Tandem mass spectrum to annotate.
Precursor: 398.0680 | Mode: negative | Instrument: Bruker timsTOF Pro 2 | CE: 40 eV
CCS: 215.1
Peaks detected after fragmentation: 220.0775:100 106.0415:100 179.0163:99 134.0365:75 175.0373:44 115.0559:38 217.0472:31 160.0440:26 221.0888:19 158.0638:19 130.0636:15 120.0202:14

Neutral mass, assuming [M-H]-: 398.0680 + 1.0073 = 399.0753 Da.
Of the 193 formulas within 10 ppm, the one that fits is C18H16F3NO4S (+0.2 ppm, RDBE 10).
Fragment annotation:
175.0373 C8H6F3O-, loss of C10H9NO3S
134.0365 C8H6O2-, loss of C10H9F3NO2S
115.0559 C9H7-, loss of C9H8F3NO4S
106.0415 C7H6O-, loss of C11H9F3NO3S
Putative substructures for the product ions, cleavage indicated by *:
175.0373 *c1ccc(OCC(F)(F)F)cc1
134.0365 *COc1ccc(C(*)=O)cc1
106.0415 *COc1ccc(*)cc1
We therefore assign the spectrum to O=C(NC1CS(=O)(=O)Cc2ccccc21)c1ccc(OCC(F)(F)F)cc1, a compound of formula C18H16F3NO4S.
